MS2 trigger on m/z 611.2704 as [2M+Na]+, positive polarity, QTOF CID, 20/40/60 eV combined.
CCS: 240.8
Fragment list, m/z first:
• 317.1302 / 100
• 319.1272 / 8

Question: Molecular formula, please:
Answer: C15H22N2O2S
